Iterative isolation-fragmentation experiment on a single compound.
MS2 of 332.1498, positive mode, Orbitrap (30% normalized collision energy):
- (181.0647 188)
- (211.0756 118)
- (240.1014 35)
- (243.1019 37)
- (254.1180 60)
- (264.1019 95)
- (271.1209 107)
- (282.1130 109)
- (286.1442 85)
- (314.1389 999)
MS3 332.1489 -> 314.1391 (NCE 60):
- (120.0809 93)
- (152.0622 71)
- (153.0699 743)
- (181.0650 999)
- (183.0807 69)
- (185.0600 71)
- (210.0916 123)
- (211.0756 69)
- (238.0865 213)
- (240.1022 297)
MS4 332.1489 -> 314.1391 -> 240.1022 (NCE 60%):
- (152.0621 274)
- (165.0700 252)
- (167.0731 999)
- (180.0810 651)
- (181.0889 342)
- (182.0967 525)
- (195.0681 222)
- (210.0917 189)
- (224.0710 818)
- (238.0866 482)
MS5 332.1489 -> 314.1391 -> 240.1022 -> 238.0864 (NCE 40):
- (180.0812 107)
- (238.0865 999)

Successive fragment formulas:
C18H22NO5+ -(H2O)-> C18H20NO4+ -(C3H6O2)-> C15H14NO2+ -(H2)-> C15H12NO2+
adduct	[M+H]+
formula	C18H21NO5
class	Amaryllidaceae alkaloids / Tazettine-type amaryllidaceae alkaloids
np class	Alkaloids > Tyrosine alkaloids
smiles	COC1C=CC23c4cc5c(cc4COC2(O)CN(C)C3C1)OCO5
name	Tazettine
